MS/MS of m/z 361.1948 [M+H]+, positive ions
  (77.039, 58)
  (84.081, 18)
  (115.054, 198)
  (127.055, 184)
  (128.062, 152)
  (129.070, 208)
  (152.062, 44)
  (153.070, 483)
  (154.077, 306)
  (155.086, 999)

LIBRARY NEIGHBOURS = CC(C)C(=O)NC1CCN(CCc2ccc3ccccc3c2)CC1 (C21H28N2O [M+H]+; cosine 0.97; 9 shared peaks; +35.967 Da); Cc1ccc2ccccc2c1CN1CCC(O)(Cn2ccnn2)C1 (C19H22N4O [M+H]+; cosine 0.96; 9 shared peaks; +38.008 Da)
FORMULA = C20H28N2O2S
PRECURSOR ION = C20H29N2O2S+
SMILES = CCCS(=O)(=O)NC1CCN(C(C)c2ccc3ccccc3c2)CC1
INSTRUMENT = Bruker timsTOF Pro 2
COLLISION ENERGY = 60 eV
CCS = 187.8
